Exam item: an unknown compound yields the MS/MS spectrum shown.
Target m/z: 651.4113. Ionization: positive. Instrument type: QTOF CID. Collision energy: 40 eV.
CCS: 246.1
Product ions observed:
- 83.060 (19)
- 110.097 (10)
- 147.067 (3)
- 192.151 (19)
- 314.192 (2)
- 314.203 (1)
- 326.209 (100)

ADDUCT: [2M+H]+
FORMULA: C17H23N7
SMILES: CN(CC1CCCN(C)C1c1cncn1C)c1cnc(C#N)cn1
